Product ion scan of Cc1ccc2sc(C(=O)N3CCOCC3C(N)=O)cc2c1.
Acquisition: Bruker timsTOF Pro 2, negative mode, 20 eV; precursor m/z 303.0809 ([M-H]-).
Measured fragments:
#MZ	I(rel)	annotation
155.0469	42	C6H7N2O3-
147.0276	100	C9H7S-
111.0192	8	C4H3N2O2-
CCS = 173.1
